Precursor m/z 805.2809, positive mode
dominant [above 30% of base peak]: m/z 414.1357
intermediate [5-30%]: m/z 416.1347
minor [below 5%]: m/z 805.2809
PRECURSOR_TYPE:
[2M+Na]+
So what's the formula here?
C20H25NO5S
Note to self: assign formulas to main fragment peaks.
414.1357 C20H25NNaO5S+
Instrument:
Bruker timsTOF Pro 2
Energy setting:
stepped 20/40/60 eV
CCS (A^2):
271.3
